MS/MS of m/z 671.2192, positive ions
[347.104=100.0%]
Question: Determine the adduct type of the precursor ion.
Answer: [2M+Na]+
Question: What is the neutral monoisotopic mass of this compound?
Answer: 324.1144
Question: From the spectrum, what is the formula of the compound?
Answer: C15H20N2O4S
Question: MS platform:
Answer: Bruker timsTOF Pro 2
Question: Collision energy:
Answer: 40 eV
Question: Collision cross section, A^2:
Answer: 252.2
